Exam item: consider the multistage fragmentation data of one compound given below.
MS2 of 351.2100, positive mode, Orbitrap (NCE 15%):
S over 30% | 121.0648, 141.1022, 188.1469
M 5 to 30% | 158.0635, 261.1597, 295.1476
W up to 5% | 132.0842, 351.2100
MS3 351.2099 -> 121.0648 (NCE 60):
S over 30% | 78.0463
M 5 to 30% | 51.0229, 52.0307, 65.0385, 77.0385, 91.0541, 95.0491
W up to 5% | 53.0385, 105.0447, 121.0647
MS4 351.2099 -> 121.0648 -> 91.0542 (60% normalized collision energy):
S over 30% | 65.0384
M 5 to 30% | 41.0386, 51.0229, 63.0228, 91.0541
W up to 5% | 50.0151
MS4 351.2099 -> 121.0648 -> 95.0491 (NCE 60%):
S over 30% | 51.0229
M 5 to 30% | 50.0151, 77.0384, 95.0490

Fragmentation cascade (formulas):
C19H31N2O2S+ -(C11H22N2OS)-> C8H9O+ -(CH2O)-> C7H7+
C19H31N2O2S+ -(C11H22N2OS)-> C8H9O+ -(C2H2)-> C6H7O+
Q: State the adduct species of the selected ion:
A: [M+H]+
Q: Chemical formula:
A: C19H30N2O2S
Q: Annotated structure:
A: COc1ccc(CNC(=O)N2CCCCC2CSC(C)(C)C)cc1
